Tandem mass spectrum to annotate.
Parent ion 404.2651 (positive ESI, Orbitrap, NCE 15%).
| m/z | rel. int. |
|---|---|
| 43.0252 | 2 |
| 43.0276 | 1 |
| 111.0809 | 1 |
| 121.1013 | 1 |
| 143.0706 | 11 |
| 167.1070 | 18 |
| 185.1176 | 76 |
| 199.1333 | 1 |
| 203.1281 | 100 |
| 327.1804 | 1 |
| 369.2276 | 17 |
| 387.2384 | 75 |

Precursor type [M+NH4]+; M(neutral) = 404.2651 - 18.0338 = 386.2313 Da.
Considering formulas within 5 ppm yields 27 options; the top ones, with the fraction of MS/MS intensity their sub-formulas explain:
C21H38O2S2 -0.1 ppm, 31%
C15H31N8O2P +1.3 ppm, 37%
C21H30N4O3 -1.3 ppm, 36%
C20H34O7 +2.1 ppm, 93%
C18H31FN4O4 -4.3 ppm, 68%
Formula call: C20H34O7 | +2.1 ppm | RDBE 4
My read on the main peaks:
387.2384 C20H35O7+, loss of ammonia from the adduct (H3N)
369.2276 C20H33O6+, loss of H5NO
203.1281 C10H19O4+, loss of C10H19NO3
185.1176 C10H17O3+, loss of C10H21NO4
167.1070 C10H15O2+, loss of C10H23NO5
Identify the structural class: Carboxylic acids and derivatives / Dicarboxylic acids and derivatives
So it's C(C(C)OC(=O)C(C)C1CCC(CC(C)O)O1)C1CCC(C(C)C(=O)O)O1, which fits C20H34O7.
